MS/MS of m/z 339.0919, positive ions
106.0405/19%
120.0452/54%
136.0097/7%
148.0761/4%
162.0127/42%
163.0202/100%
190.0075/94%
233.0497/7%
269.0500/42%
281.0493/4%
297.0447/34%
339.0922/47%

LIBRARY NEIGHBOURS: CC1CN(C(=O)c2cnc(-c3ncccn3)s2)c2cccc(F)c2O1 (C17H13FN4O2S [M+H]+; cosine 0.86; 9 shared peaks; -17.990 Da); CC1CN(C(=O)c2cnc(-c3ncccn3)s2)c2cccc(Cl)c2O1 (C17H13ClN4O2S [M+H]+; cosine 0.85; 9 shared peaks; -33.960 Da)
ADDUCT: [M+H]+
CANDIDATE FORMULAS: C17H14N4O2S (+2.6 ppm), C16H16ClFN2O3 (+3.8 ppm), C10H17ClFN6O2P (+6.8 ppm), C11H14ClF3N6O (-6.9 ppm), C14H15F5N2S (-8.8 ppm); 104 CHNOPSFCl formulas within 10 ppm
FORMULA: C17H14N4O2S
FRAGMENTS: 297.0447 C14H9N4O2S+, 269.0500 C13H9N4OS+, 233.0497 C10H9N4OS+, 190.0075 C8H4N3OS+, 162.0127 C7H4N3S+, 148.0761 C9H10NO+, 136.0097 C6H4N2S+, 120.0452 C7H6NO+
SMILES: c1ccc2c(c1)N(C(=O)c1cnc(-c3ncccn3)s1)C(C)CO2
INSTRUMENT: Bruker timsTOF Pro 2
COLLISION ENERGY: 40 eV
CCS: 175.9
